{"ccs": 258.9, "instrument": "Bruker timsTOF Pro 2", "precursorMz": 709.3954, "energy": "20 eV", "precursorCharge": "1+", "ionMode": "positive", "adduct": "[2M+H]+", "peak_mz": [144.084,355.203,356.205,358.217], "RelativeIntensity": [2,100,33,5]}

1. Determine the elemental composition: C21H26N2O3
2. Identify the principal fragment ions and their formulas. 355.203 C21H27N2O3+
